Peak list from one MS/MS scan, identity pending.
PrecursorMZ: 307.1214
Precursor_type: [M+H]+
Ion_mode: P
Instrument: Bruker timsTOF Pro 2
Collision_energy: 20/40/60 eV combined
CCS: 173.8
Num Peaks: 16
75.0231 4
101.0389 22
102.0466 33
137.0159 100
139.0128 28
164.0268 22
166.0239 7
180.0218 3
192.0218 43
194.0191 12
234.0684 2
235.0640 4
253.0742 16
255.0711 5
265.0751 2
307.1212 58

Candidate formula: C16H19ClN2O2. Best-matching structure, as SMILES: OCCN(Cc1coc(-c2cccc(Cl)c2)n1)CC1CC1.
